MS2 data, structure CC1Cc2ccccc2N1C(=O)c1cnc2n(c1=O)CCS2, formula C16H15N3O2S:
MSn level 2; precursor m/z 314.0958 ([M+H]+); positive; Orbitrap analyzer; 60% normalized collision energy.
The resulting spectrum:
dominant [over 30%]	113.0166, 181.0065, 199.0170
intermediate [5 to 30%]	86.0057, 103.0322, 131.0272
minor [up to 5%]	104.0162
